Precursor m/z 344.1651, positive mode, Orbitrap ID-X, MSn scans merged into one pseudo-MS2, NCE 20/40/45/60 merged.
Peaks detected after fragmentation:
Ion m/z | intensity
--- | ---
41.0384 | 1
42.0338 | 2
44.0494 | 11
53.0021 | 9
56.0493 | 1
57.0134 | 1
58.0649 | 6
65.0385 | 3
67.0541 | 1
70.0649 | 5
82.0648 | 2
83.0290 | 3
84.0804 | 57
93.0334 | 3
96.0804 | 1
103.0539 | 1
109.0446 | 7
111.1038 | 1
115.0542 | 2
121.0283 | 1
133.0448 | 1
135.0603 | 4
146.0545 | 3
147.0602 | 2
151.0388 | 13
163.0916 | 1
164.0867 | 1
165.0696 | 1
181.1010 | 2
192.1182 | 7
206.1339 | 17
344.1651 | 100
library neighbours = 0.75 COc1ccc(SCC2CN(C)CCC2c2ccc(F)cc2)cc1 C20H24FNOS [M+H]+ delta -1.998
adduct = [M+H]+
formula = C20H22FNO3
fragments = 206.1339 C13H17FN+, 192.1182 C12H15FN+, 151.0388 C8H7O3+, 109.0446 C7H6F+, 84.0804 C5H10N+, 70.0649 C4H8N+, 58.0649 C3H8N+, 44.0494 C2H6N+
diagnostic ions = 109.0446 = fluorobenzyl; 84.0804 = tetrahydropyridinium (piperidine type)
smiles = c1(OCC2CN(C)CCC2c2ccc(F)cc2)ccc2c(c1)OCO2
name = N-Methylparoxetine
